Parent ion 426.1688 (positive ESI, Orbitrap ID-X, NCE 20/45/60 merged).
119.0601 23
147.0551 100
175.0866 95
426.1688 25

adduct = [M+H]+
neutral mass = 425.1619
candidate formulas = C19H28Cl2F3N3 (+0.7 ppm), C22H24ClN5O2 (-0.8 ppm), C16H29Cl2F4N3O (-2.0 ppm); 78 CHNOPSFCl formulas within 5 ppm
formula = C22H24ClN5O2
class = Benzimidazoles
groups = tertiary amine; benzene ring; piperidine; imidazole; aryl chloride
smiles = O=c1[nH]c2ccccc2n1CCCN1CCC(n2c(=O)[nH]c3cc(Cl)ccc32)CC1
name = domperidone
